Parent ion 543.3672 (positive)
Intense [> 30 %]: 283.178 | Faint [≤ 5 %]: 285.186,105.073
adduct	[2M+Na]+
formula	C16H24N2O
fragments	283.178 C16H24N2NaO+
instrument	Bruker timsTOF Pro 2
collision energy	40 eV
ccs	235.2
